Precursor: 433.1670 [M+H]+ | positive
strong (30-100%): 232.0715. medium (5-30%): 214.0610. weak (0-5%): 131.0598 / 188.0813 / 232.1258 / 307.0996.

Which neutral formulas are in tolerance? C24H21FN4O3 (-0.1 ppm), C18H29ClN4O4S (-0.2 ppm), C17H29N4O5PS (+0.2 ppm), C20H20N10S (+1.0 ppm), C12H30ClN8O3PS (+2.2 ppm); 102 CHNOPSFCl formulas within 5 ppm
What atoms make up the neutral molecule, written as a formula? C24H21FN4O3
Compound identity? N-(4-FLUOROPHENYL)-9-(4-METHOXYPHENYL)-8-OXO-4H,5H,6H,7H,8H,9H-PYRAZOLO[3,2-B]QUINAZOLINE-3-CARBOXAMIDE
Structure, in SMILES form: c1cc(C2C3=C(CCCC3=O)Nc3c(C(=O)Nc4ccc(F)cc4)cnn32)ccc1OC
Which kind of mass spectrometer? Orbitrap ID-X
Which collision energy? NCE 60%
